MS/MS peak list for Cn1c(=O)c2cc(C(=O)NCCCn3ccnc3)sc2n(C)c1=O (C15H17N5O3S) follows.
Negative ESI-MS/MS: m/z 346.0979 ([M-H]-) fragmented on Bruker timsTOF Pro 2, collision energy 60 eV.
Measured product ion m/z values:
63.0110  0.18, 78.0348  0.85, 80.9807  0.96, 122.9780  0.55, 138.0010  0.05, 180.0007  1.00, 195.0238  0.67
Ion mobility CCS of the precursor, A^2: 185.9
